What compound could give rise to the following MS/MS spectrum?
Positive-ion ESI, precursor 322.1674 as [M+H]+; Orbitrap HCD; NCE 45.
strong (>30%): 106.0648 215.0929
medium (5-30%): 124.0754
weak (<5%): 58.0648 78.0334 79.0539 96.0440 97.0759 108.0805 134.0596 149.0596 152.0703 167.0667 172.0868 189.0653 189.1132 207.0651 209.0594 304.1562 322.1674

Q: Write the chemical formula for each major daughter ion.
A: 215.0929 C11H11N4O+, 106.0648 C7H8N+, 79.0539 C6H7+
Q: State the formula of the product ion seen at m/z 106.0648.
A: C7H8N+
Q: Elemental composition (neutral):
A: C18H19N5O
Q: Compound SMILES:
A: CCc1cccnc1C(=O)Nc1cccc(-c2nnc(C)n2C)c1
